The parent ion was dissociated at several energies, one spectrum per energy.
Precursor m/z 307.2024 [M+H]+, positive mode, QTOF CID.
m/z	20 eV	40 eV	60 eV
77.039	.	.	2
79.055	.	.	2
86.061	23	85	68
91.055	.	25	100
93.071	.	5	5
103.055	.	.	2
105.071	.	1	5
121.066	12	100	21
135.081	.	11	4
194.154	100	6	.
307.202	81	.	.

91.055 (C7H7+) becomes the base peak at high energy, while 194.154 (C12H20NO+) holds that role at low energy.
Q: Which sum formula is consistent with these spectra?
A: C17H26N2O3
Q: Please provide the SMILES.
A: COc1ccccc1CC(C)(C)CNC(=O)C1COCCN1
Q: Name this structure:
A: N-{2-[(2-methoxyphenyl)methyl]-2-methylpropyl}morpholine-3-carboxamide
